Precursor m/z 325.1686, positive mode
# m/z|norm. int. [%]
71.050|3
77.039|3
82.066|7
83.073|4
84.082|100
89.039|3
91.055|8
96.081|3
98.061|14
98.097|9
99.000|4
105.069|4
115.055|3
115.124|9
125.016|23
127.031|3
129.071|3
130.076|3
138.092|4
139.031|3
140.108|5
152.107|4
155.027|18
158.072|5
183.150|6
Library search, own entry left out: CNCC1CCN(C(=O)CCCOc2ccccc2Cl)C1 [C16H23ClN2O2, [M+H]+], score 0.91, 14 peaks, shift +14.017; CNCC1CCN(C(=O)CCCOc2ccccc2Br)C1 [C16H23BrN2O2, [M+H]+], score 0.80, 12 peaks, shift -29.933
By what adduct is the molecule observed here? [M+H]+
Formula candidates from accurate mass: C17H25ClN2O2 (+2.7 ppm), C16H30Cl2O2 (-3.0 ppm), C15H21F5N2 (-3.6 ppm), C15H21FN4O3 (+4.8 ppm), C14H25FO7 (+8.9 ppm); 34 CHNOPSFCl formulas within 10 ppm
What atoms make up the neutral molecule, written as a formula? C17H25ClN2O2
Functional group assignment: amide, secondary amine, benzene ring, pyrrolidine, aryl chloride
Inferred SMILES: C(NC)C1CCN(C(=O)CCCOc2ccc(Cl)c(C)c2)C1
Instrument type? Bruker timsTOF Pro 2
Collision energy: 60 eV
CCS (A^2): 171.6
